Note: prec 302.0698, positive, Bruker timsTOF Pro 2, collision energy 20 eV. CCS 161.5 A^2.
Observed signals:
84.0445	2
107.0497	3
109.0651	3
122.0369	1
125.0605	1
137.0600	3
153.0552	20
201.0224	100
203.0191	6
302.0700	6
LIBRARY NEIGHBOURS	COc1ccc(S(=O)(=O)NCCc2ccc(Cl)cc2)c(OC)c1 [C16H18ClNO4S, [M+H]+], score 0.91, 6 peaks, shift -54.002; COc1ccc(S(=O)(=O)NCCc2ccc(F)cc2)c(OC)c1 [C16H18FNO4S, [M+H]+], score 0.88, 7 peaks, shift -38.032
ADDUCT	[M+H]+
FORMULA	C12H15NO6S
FRAGMENTS	201.0224 C8H9O4S+, 109.0651 C7H9O+
SMILES	COc1ccc(S(=O)(=O)N2CC(C(=O)O)C2)c(OC)c1
